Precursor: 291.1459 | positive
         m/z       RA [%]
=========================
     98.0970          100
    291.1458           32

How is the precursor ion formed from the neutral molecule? [M+H]+
What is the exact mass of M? 290.1379
Candidate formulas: C14H18N4O3 (+2.5 ppm), C14H26O2S2 (+4.1 ppm), C11H22ClF3N2O (+4.6 ppm), C9H19ClN8O (+5.5 ppm), C9H18F4N4O2 (+7.0 ppm); 19 CHNOPSFCl formulas within 10 ppm
What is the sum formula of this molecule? C14H18N4O3
MS2 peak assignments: 98.0970 C6H12N+
Ring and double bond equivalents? 8
In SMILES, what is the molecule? CN1CCCCC1C(=O)NCc1noc(-c2ccco2)n1
MS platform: Bruker timsTOF Pro 2
Which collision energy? 20 eV
CCS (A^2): 172.1
